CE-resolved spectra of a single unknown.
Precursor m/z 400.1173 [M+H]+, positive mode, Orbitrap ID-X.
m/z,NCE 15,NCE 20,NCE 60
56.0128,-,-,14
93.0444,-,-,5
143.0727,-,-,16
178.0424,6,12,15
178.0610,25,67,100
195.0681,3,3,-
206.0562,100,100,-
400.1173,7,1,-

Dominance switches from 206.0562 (C9H8N3O3+) to 178.0610 (C8H8N3O2+) across the collision energy range.
fragments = 206.0562 C9H8N3O3+, 178.0610 C8H8N3O2+, 178.0424 C10H9ClN+, 143.0727 C10H9N+, 56.0128 C2H2NO+
formula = C19H18ClN5O3
smiles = C(=O)(Cn1nc(C)c2c(C)onc2c1=O)NCCc1c[nH]c2ccc(Cl)cc12
name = N-[2-(5-CHLORO-1H-INDOL-3-YL)ETHYL]-2-{3,4-DIMETHYL-7-OXO-6H,7H-[1,2]OXAZOLO[3,4-D]PYRIDAZIN-6-YL}ACETAMIDE
